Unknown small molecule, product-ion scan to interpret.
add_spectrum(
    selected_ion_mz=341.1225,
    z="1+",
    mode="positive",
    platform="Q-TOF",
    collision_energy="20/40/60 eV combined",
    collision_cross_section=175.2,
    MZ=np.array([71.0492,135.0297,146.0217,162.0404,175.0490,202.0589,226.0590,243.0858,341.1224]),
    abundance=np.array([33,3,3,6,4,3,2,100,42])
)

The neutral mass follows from [M+H]+ as 341.1225 - 1.0073 = 340.1152 Da.
My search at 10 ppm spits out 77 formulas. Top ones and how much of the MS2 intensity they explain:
C10H13FN10O3 -1.1 ppm, 100%
C15H15F3N4O2 +1.5 ppm, 100%
C13H12N10O2 +2.2 ppm, 100%
C11H17N8O3P -2.6 ppm, 100%
C12H17ClN8O2 -3.2 ppm, 100%
While C15H15F3N4O2 and C13H12N10O2 explain an equal share of the peaks, the assignment goes to C15H15F3N4O2 (+1.5 ppm, RDBE 9).
Working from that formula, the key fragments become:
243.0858 C10H10F3N4+, loss of C5H6O2
175.0490 C9H7N2O2+, loss of C6H9F3N2
146.0217 C6H3F3N+, loss of C9H13N3O2
71.0492 C4H7O+, loss of C11H9F3N4O
Here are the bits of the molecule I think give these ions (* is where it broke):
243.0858 *Nc1cc(C)nn1-c1ccc(C(F)(F)F)cn1
146.0217 *c1ccc(C(F)(F)F)cn1
71.0492 *C1CCCO1
In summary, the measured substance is c1(C(F)(F)F)ccc(-n2nc(C)cc2NC(=O)C2CCCO2)nc1, of composition C15H15F3N4O2.
